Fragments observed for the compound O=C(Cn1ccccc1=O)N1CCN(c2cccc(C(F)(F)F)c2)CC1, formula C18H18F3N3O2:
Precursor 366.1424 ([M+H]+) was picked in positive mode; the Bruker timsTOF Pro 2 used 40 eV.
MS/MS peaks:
HIGH (over 30%): 108.045 136.040 | MID (5 to 30%): 80.049 | LOW (up to 5%): 78.034 231.111
Collision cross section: 176.3
